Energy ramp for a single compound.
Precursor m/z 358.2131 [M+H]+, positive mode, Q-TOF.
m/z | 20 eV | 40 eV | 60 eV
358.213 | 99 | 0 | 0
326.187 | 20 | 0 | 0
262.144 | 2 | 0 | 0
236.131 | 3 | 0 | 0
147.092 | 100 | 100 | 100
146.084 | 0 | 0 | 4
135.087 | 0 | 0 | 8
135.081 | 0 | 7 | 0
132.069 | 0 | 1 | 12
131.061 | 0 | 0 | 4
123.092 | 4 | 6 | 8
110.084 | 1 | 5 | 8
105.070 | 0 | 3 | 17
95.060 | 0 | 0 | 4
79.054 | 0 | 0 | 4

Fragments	326.187 C19H24N3O2+, 147.092 C9H11N2+, 132.069 C8H8N2+, 105.070 C8H9+
Formula	C20H27N3O3
Smiles	COC1CC(c2nc(C)c(C)[nH]2)N(C(=O)COc2cc(C)ccc2C)C1
